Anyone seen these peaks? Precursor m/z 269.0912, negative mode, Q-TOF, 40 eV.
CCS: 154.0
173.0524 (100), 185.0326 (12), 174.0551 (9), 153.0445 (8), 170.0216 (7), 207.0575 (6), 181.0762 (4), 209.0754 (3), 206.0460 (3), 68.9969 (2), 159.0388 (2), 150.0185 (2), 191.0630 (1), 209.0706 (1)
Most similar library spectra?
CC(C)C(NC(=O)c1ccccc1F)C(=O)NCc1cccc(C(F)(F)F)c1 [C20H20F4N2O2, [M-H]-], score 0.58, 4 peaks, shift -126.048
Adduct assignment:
[M-H]-
Theoretical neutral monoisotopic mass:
270.0980
Empirical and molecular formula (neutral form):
C13H13F3N2O
Formula, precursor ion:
C13H12F3N2O-
MS2 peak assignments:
185.0326 C8H4F3N2-; 173.0524 C10H6FN2-; 153.0445 C10H5N2-
Annotation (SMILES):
c1cc(NC2CCCC2O)cc(C#N)c1C(F)(F)F
